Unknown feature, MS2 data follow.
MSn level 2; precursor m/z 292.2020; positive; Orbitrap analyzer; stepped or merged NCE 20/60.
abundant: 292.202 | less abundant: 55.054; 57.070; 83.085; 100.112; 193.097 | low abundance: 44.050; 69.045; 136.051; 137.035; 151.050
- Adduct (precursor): [M+H]+
- Proposed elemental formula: C16H25N3O2
- Assigned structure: CC(C)(C)C1COC(C(C#N)C2=NC(C(C)(C)C)CO2)=N1
- Proposed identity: 2,2-Bis((S)-4-(tert-butyl)-4,5-dihydrooxazol-2-yl)acetonitrile
